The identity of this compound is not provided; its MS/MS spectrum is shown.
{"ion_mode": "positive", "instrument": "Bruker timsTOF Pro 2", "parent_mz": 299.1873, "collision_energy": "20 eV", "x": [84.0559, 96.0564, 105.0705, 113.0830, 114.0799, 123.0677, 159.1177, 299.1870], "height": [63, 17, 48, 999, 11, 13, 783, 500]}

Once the [M+H]+ adduct is accounted for, M = 299.1873 - 1.0073 = 298.1800 Da.
Mass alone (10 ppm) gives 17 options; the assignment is C17H22N4O, error +2.2 ppm, RDBE 9.
Going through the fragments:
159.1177 C12H15+, loss of C5H8N4O
113.0830 C4H9N4+, loss of C13H14O
105.0705 C8H9+, loss of C9H14N4O
84.0559 C3H6N3+, loss of C14H17NO
Pretty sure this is C1CCCC1(C(=O)NCc1nncn1C)c1cccc(C)c1 - formula checks out as C17H22N4O.
